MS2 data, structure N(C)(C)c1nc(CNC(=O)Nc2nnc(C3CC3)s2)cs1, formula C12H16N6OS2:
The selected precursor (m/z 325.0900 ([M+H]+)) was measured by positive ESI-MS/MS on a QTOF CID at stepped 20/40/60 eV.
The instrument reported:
# above 30% of base peak
141.049 [C6H9N2S+], 184.055 [C7H10N3OS+]
# 5-30%
69.009 [C2HN2O+], 70.995, 88.023, 97.077, 98.084, 100.076, 114.037, 142.045 [C5H8N3S+], 143.045, 143.119, 158.075 [C6H12N3S+], 168.024 [C6H6N3OS+]
# below 5%
71.062, 125.015 [C5H5N2S+], 156.057, 156.060 [C6H10N3S+]
